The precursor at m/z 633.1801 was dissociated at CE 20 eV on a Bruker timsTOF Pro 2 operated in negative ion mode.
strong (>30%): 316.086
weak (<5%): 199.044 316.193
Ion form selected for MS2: [2M-H]-
Which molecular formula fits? C13H19NO6S
Annotate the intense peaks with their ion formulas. 316.086 C13H18NO6S-, 199.044 C9H11O3S-
Compound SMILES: CC(C)Oc1ccc(S(=O)(=O)NC(C(=O)O)C(C)O)cc1
Record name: (2S,3S)-3-hydroxy-2-[4-(propan-2-yloxy)benzenesulfonamido]butanoic acid
